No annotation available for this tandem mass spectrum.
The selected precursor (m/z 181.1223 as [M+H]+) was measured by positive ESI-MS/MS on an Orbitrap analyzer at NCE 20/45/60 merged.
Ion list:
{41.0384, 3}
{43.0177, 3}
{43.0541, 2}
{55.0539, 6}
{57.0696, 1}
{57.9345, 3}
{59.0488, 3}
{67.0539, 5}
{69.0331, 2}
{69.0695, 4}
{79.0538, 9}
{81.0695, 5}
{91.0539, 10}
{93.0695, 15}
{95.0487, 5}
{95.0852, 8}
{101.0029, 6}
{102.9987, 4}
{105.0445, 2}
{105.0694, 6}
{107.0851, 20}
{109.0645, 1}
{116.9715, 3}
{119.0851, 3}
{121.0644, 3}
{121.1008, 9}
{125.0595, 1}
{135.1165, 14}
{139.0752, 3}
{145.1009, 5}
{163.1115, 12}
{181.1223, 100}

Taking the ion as [M+H]+, the neutral mass is 181.1223 - 1.0073 = 180.1150 Da.
Got 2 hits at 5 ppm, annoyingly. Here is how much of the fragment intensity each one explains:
C11H16O2 0.0 ppm, 87%
C6H17ClN4 +4.7 ppm, 2%
m/z 107.0851 fits C8H11+ from C11H16O2 but has no sub-formula in C6H17ClN4.
Selected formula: C11H16O2 (error 0.0 ppm, RDBE 4).
Fragment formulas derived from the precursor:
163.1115 C11H15O+, loss of water (H2O)
135.1165 C10H15+, loss of formic acid (or H2O + CO) (CH2O2)
107.0851 C8H11+, loss of C3H6O2 (methyl acetate or propionic acid)
93.0695 C7H9+, loss of C4H8O2
91.0539 C7H7+, loss of C4H10O2
Give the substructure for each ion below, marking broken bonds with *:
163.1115 *C(=O)C=C1C(*)(C)CCCC1(C)C
135.1165 *C=C1C(*)(C)CCCC1(C)C
Our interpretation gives Dihydroactinidiolide (C11H16O2): CC1(C)CCCC2(C)OC(=O)C=C12
Predicted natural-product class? Terpenoids > Apocarotenoids
